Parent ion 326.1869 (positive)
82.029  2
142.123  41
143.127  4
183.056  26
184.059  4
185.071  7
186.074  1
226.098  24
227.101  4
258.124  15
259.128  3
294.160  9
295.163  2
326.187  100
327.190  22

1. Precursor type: [M+H]+
2. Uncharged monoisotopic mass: 325.1790
3. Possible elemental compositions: C12H23N9S (-0.3 ppm), C19H23N3O2 (+1.8 ppm), C16H27ClF3N (+3.7 ppm), C15H29ClFNO3 (-7.3 ppm), C16H27N3O2S (-8.5 ppm); 26 CHNOPSFCl formulas within 10 ppm
4. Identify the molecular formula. C19H23N3O2
5. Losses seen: CH4O (methanol) to 294.160
6. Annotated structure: COCCN(C(=O)c1cnc(-c2ccccc2)nc1)C1CCCC1
7. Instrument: Bruker timsTOF Pro 2
8. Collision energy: 20 eV
9. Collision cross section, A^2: 183.8
